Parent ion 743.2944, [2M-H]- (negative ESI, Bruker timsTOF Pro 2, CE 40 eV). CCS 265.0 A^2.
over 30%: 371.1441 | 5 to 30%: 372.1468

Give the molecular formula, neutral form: C20H24N2O3S. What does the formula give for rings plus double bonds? 10.
